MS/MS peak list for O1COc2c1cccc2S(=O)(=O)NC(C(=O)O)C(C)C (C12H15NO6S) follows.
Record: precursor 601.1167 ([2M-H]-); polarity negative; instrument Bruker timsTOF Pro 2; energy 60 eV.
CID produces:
| peak_mz | Relative [%] |
| :-: | :-: |
| 91.0194 | 42 |
| 91.0242 | 7 |
| 121.0301 | 52 |
| 184.9914 | 100 |
| 200.0023 | 94 |
| 300.0549 | 21 |
